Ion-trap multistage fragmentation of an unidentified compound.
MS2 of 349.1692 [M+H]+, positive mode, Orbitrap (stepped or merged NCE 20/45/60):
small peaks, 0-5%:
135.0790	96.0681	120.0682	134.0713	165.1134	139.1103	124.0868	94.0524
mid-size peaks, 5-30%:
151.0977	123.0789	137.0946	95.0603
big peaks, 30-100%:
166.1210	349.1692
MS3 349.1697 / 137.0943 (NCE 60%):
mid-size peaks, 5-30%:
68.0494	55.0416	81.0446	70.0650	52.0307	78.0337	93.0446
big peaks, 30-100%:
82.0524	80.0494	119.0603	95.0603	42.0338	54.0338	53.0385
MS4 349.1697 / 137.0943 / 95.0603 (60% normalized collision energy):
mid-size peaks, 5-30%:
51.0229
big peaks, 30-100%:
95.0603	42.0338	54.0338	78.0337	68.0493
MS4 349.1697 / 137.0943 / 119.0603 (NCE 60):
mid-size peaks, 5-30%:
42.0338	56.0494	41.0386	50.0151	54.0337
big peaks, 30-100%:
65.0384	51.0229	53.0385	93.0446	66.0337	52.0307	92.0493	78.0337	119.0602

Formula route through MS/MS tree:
C17H25N4O2S+, minus C10H14NO2S gives C7H11N3+, minus C2H4N gives C5H7N2+
C17H25N4O2S+, minus C10H14NO2S gives C7H11N3+, minus H4N gives C7H7N2+
- So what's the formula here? C17H24N4O2S
- Give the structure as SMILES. Cc1cc(C)c(S(=O)(=O)Nc2c(C)nc(N(C)C)nc2C)cc1C
